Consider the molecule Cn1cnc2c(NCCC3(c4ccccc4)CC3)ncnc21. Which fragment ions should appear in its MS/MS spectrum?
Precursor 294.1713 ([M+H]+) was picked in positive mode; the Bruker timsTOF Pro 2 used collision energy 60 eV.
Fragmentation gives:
79.029,12 | 91.054,29 C7H7+ | 103.054,5 C8H7+ | 105.070,5 C8H9+ | 106.040,28 | 108.056,10 | 115.055,16 C9H7+ | 117.070,7 C9H9+ | 129.070,6 C10H9+ | 133.051,100 C6H5N4+ | 135.067,17 C6H7N4+ | 162.078,24 C7H8N5+
Collision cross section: 166.7
